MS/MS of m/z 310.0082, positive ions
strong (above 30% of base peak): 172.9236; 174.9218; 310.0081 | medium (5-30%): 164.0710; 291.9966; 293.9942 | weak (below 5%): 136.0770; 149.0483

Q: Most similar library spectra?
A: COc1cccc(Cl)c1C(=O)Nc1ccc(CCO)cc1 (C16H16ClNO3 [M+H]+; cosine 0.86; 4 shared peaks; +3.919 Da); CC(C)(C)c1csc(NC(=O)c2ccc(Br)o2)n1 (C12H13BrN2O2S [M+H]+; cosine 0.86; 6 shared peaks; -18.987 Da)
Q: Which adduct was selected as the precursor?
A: [M+H]+
Q: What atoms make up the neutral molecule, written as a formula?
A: C13H12BrNO3
Q: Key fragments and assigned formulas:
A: 291.9966 C13H11BrNO2+, 172.9236 C5H2BrO2+, 164.0710 C9H10NO2+, 136.0770 C8H10NO+
Q: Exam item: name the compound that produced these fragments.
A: 5-bromo-N-(2-methoxy-5-methylphenyl)furan-2-carboxamide
Q: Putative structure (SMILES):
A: COc1ccc(C)cc1NC(=O)c1ccc(Br)o1
Q: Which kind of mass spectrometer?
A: Bruker timsTOF Pro 2
Q: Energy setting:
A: 20 eV
Q: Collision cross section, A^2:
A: 159.4
